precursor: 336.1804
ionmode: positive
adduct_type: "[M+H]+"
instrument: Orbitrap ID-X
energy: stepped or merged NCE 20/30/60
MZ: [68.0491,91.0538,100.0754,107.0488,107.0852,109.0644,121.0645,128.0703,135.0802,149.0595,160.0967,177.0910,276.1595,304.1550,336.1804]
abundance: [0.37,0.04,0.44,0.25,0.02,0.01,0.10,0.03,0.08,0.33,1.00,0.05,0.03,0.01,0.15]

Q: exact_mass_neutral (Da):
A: 335.1733
Q: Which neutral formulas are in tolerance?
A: C18H25NO5 (-0.4 ppm), C11H25N7O3S (-2.5 ppm), C13H25F4NO4 (+3.4 ppm); 14 CHNOPSFCl formulas within 5 ppm
Q: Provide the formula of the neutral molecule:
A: C18H25NO5
Q: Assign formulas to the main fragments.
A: 177.0910 C11H13O2+; 160.0967 C7H14NO3+; 149.0595 C9H9O2+; 135.0802 C9H11O+; 121.0645 C8H9O+; 107.0488 C7H7O+; 100.0754 C5H10NO+; 68.0491 C4H6N+
Q: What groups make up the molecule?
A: ester, amide, methoxy, benzene ring, pyrrolidine
Q: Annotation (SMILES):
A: CCOc1ccccc1CCC(=O)N1CC(OC)CC1C(=O)OC
